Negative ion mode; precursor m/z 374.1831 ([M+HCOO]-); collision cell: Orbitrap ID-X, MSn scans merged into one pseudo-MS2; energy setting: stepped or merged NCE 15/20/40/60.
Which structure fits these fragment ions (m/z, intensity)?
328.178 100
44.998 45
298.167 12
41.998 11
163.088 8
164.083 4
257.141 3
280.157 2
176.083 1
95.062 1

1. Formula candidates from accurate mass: C17H31NOS2 (+0.6 ppm), C17H23N5O2 (-0.8 ppm), C12H26F3N5S (-3.7 ppm), C11H29Cl2N7 (-3.8 ppm), C14H24FN5O3 (-4.3 ppm); 13 CHNOPSFCl formulas within 5 ppm
2. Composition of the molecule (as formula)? C17H23N5O2
3. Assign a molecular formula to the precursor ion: C18H24N5O4-
4. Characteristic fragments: 41.998 = cyanate
5. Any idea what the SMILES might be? N(C(=O)c1ccnc(N(C)C)c1)C1CCOC1c1cnn(C)c1C
